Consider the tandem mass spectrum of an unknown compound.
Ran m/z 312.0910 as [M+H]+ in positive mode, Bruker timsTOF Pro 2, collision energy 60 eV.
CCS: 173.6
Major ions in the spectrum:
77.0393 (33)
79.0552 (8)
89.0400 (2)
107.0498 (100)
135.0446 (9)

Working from [M+H]+: M = 312.0910 - 1.0073 = 311.0837 Da.
formula_candidates=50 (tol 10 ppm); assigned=C14H17NO5S; error=+3.1 ppm; rdbe=7
Which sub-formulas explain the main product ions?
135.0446 C8H7O2+, loss of C6H11NO3S
107.0498 C7H7O+, loss of C7H11NO4S
79.0552 C6H7+, loss of C8H11NO5S
77.0393 C6H5+, loss of C8H13NO5S; phenyl
Confirmed: CN(Cc1ccc(C(=O)O)cc1)C(=O)C1CCCS1(=O)=O (C14H17NO5S).
